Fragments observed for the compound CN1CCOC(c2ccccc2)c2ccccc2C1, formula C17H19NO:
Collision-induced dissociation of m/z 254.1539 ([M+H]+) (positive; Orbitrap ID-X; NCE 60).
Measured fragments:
<x>45.0334 91.0540 103.0541 115.0541 117.0572 132.0807 141.0699 153.0699 165.0700 166.0778 178.0779 179.0857 181.1014</x>
<RelativeIntensity>6 6 4 4 4 5 9 11 67 100 25 46 19</RelativeIntensity>
